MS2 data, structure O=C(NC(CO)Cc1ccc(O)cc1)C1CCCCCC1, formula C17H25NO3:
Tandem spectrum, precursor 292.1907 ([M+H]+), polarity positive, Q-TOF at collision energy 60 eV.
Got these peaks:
large:
107.050
medium:
77.040	79.055	105.070
small:
97.102	103.055
